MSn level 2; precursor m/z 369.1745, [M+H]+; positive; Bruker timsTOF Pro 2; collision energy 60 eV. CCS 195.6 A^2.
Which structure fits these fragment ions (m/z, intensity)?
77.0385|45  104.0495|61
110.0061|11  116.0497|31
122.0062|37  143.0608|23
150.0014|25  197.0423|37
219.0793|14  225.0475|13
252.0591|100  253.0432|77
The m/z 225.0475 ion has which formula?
C13H9N2S+
Formula:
C20H24N4OS
Determine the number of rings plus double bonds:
11
SMILES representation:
c1cccc(-n2cc(C(=O)NCCN(CC)CC)c(-c3cccs3)n2)c1
